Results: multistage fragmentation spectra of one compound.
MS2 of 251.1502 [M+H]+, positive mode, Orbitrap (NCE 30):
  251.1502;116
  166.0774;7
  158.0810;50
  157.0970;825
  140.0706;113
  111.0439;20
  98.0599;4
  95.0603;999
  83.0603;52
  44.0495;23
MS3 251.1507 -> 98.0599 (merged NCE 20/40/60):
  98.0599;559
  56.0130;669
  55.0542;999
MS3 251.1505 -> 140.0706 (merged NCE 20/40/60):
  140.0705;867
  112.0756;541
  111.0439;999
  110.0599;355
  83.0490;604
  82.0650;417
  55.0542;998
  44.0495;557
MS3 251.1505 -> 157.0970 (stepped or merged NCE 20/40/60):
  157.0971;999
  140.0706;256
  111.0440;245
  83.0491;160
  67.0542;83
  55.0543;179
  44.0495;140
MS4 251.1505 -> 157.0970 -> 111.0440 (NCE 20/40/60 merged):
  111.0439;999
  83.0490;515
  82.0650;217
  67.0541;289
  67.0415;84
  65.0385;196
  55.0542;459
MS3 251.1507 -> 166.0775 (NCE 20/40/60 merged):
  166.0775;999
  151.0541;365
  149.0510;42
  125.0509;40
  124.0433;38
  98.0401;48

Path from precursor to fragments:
C12H19N4O2+ -(C7H11N3O)-> C5H8NO+
C12H19N4O2+ -(C5H9N3)-> C7H10NO2+
C12H19N4O2+ -(C5H6N2)-> C7H13N2O2+ -(CH6N2)-> C6H7O2+
1. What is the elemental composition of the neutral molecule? C12H18N4O2
2. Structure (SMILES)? Cc1[nH]cnc1CNC(=O)C12CNCC1COC2
3. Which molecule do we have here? rac-(3aR,6aR)-N-[(5-methyl-1H-imidazol-4-yl)methyl]-hexahydro-1H-furo[3,4-c]pyrrole-3a-carboxamide
